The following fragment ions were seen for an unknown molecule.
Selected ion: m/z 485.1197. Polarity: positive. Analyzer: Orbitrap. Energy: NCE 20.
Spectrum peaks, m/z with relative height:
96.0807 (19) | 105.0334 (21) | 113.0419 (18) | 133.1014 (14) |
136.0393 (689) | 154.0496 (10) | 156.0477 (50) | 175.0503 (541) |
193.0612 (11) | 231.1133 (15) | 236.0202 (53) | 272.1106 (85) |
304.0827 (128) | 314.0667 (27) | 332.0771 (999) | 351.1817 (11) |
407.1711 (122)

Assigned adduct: [M+H]+. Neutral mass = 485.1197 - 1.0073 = 484.1124 Da.
formula_candidates=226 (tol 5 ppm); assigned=C24H24N2O5S2; error=-0.5 ppm; rdbe=14
Assign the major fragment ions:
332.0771 C17H18NO2S2+, loss of C7H7NO3
304.0827 C16H18NOS2+, loss of C8H7NO4
272.1106 C16H18NOS+, loss of C8H7NO4S
236.0202 C11H10NOS2+, loss of C13H15NO4
156.0477 C7H10NOS+, loss of C17H15NO4S
136.0393 C7H6NO2+, loss of C17H19NO3S2
The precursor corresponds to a C24H24N2O5S2 species with structure Cc1ccc(C=C2SC(=S)N(CCCCCC(=O)Nc3ccc(C(=O)O)c(O)c3)C2=O)cc1.
Based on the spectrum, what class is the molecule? Benzene and substituted derivatives / Benzoic acids and derivatives
